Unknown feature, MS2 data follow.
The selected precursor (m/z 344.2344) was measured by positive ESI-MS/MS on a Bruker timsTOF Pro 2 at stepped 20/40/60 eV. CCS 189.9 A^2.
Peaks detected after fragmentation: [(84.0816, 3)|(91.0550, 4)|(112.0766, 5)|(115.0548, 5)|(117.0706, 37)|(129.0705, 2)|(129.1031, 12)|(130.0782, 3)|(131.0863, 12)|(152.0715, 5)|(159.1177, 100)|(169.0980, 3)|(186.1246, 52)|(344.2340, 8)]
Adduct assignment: [M+H]+. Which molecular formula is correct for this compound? C20H29N3O2. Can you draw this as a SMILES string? CC(NCC(=O)N1CCCC(C(N)=O)C1)c1ccc2c(c1)CCCC2.
